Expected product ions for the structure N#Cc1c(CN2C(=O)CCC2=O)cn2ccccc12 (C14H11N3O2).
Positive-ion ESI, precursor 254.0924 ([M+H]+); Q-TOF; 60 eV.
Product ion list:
high (above 30% of base peak): 78.035	101.040 [C8H5+]	128.050 [C9H6N+]	129.047	155.061 [C10H7N2+] | mid (5-30%): 75.024	77.040	102.034	127.042 [C9H5N+]	153.045 [C10H5N2+] | low (below 5%): 74.016	103.030	126.035 [C9H4N+]	130.042
